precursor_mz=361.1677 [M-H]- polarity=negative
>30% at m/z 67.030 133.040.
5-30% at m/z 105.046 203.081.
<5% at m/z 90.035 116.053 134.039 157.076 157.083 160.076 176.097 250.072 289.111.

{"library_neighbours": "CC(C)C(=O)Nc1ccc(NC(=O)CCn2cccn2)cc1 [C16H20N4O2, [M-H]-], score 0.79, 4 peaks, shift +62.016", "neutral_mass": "362.1743", "candidate_formulas": "C14H22N10S (0.0 ppm), C12H24FN8O2P (+1.6 ppm), C21H22N4O2 (+1.9 ppm), C13H26N6O4S (+3.7 ppm), C9H28FN8O2PS (-7.7 ppm); 68 CHNOPSFCl formulas within 10 ppm", "formula": "C21H22N4O2", "fragments": "203.081 C11H11N2O2-; 133.040 C7H5N2O-; 67.030 C3H3N2-", "smiles": "CC(C)C(=O)Nc1ccc(NC(=O)c2ccc(Cn3cccn3)cc2)cc1", "instrument": "Bruker timsTOF Pro 2", "collision_energy": "60 eV", "ccs": "203.6"}
